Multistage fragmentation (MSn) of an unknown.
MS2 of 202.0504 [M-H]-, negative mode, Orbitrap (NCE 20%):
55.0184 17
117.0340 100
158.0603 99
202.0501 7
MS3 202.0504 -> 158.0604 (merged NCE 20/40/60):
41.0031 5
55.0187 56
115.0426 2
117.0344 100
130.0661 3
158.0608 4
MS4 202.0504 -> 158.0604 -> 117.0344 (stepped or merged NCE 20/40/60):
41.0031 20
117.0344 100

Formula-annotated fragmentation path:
C11H8NO3- -(CO2)-> C10H8NO- -(C2H3N)-> C8H5O-
Q: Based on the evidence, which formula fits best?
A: C11H9NO3
Q: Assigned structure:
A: Cc1nc(-c2ccccc2)oc1C(=O)O
